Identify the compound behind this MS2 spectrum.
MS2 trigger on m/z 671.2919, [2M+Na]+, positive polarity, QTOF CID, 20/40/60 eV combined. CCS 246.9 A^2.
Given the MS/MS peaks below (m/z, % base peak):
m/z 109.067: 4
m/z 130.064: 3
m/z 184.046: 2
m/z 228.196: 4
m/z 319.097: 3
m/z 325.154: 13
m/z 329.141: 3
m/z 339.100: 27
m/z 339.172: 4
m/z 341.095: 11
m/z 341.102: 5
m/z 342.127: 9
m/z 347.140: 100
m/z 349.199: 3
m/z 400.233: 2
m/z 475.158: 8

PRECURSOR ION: C32H48N4NaO6S2+
FORMULA: C16H24N2O3S
RDBE: 6
GROUPS: amide, sulfone, aniline nitrogen, benzene ring
SMILES: CC1CCCN(C(=O)CNc2ccc(S(C)(=O)=O)cc2)CC1
